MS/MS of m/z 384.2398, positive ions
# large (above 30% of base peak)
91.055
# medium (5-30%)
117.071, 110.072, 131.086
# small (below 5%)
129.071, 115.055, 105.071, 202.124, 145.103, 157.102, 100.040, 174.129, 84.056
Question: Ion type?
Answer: [M+H]+
Question: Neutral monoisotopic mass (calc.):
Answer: 383.2321
Question: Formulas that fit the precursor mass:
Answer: C21H29N5O2 (+1.0 ppm), C16H32F3N5S (-1.4 ppm), C20H34ClN3O2 (-3.7 ppm), C18H35F2NO3S (+5.1 ppm), C26H29N3 (-9.5 ppm); 34 CHNOPSFCl formulas within 10 ppm
Question: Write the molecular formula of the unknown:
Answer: C21H29N5O2
Question: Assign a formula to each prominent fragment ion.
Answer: 131.086 C10H11+; 129.071 C10H9+; 117.071 C9H9+; 115.055 C9H7+; 110.072 C5H8N3+; 105.071 C8H9+; 91.055 C7H7+
Question: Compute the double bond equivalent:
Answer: 10
Question: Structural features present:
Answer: methoxy, urea, benzene ring, piperidine, pyrrolidine
Question: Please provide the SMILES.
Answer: COC1CC(c2nncn2C)N(C(=O)N2CCC(Cc3ccccc3)CC2)C1
Question: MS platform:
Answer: Bruker timsTOF Pro 2
Question: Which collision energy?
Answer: 60 eV
Question: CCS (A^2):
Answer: 198.4
